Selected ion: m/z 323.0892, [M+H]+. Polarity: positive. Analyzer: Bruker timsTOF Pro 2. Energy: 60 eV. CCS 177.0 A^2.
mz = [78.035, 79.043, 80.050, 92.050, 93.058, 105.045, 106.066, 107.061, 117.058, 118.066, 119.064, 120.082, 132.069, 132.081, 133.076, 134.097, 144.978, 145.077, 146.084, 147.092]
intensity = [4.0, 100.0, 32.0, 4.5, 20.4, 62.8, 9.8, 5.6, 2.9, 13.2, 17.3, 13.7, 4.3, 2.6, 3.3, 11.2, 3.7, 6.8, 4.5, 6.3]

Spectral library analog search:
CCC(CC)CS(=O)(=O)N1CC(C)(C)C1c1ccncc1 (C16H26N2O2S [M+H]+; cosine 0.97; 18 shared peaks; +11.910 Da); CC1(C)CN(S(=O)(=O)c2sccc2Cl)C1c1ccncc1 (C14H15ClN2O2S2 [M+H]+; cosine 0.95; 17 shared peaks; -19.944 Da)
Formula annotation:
C15H18N2O2S2
Elucidated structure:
c1(C)csc(S(=O)(=O)N2CC(C)(C)C2c2ccncc2)c1
